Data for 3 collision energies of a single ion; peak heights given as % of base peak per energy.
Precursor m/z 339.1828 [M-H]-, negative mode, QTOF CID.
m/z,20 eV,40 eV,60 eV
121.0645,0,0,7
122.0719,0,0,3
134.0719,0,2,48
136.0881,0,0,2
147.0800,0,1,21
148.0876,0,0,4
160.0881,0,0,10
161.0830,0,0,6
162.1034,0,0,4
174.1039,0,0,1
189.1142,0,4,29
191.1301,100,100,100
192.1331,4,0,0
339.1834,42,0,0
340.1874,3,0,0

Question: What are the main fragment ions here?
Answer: 191.1301 C10H15N4-; 189.1142 C10H13N4-; 160.0881 C9H10N3-; 134.0719 C7H8N3-
Question: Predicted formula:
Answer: C19H24N4O2
Question: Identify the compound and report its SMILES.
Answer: n1[nH]c(C2CC2)nc1C1CCN(C(=O)Cc2ccc(OC)cc2)CC1
